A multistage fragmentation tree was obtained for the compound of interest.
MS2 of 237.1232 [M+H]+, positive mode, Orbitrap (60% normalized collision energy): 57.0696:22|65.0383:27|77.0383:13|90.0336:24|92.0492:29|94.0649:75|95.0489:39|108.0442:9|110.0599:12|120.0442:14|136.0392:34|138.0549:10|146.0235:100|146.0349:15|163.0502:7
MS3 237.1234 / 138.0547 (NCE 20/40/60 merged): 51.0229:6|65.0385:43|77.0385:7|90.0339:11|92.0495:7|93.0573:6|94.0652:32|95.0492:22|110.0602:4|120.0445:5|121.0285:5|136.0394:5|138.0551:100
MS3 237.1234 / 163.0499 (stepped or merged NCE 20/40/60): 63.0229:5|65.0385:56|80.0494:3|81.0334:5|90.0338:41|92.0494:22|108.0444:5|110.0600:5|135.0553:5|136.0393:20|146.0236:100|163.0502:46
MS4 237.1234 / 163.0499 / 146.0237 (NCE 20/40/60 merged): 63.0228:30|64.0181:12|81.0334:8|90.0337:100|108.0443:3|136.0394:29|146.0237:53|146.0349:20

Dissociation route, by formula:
C12H17N2O3+, minus C5H9NO gives C7H8NO2+
C12H17N2O3+, minus C4H10O gives C8H7N2O2+, minus H3N gives C8H4NO2+
formula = C12H16N2O3
smiles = CC(C)(C)NC(=O)Nc1cccc(C(=O)O)c1
